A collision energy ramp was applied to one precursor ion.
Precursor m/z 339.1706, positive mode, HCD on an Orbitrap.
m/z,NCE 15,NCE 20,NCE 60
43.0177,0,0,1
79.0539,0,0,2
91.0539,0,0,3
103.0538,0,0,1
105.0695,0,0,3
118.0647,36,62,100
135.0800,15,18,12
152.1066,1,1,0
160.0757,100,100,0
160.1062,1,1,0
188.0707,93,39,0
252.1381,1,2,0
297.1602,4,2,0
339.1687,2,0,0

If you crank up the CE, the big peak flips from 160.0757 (C10H10NO+) to 118.0647 (C8H8N+).
{"adduct": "[M+H]+", "formula": "C20H22N2O3", "smiles": "COc1cc(C)cc(CNC(=O)C2Cc3ccccc3N2C(C)=O)c1"}
